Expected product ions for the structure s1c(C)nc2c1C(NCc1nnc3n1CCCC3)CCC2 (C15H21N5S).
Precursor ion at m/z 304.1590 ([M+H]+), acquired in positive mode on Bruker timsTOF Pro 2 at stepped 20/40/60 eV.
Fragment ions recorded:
67.0548:4[C5H7+] 77.0389:6 82.0408:3[C3H4N3+] 111.0266:18[C6H7S+] 124.0873:42[C6H10N3+] 136.0872:37[C7H10N3+] 152.0533:49[C8H10NS+] 153.1140:100[C7H13N4+]
